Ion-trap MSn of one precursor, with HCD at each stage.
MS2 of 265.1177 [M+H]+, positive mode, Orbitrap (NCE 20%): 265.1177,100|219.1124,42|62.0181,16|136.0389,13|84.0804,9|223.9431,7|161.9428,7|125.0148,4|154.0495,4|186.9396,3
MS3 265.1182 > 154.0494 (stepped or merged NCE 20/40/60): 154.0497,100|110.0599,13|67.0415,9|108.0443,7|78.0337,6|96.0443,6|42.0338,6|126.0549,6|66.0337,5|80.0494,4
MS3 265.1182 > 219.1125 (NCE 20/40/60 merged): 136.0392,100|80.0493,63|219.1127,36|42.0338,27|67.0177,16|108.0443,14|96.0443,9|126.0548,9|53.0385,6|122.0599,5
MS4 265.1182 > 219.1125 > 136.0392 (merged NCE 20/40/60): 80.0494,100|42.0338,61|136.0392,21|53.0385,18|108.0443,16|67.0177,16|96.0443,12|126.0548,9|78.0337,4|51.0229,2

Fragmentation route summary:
C13H17N2O4+ -(C6H9NO)-> C7H8NO3+
C13H17N2O4+ -(CH2O2)-> C12H15N2O2+ -(C5H9N)-> C7H6NO2+
formula	C13H16N2O4
smiles	Cn1ccc(C(=O)N2CCCCC2C(=O)O)cc1=O
